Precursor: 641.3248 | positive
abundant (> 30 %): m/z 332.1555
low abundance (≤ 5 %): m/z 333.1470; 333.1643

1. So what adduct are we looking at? [2M+Na]+
2. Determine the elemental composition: C13H22F3N3O2
3. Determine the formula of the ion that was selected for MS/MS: C26H44F6N6NaO4+
4. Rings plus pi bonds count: 3
5. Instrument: Bruker timsTOF Pro 2
6. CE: 20 eV
7. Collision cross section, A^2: 243.3
